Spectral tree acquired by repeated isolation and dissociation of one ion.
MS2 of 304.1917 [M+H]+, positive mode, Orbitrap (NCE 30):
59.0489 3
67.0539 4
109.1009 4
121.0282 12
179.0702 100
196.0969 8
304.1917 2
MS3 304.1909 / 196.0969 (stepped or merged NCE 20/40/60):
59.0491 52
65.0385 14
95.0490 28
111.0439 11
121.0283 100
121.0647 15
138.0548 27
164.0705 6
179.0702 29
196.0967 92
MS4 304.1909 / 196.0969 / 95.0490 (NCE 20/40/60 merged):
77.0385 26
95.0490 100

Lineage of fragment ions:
C18H26NO3+, minus C8H12 gives C10H14NO3+, minus C4H7NO2 gives C6H7O+
1. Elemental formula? C18H25NO3
2. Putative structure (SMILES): COCCOc1ccc(C(=O)NCCC2=CCCCC2)cc1
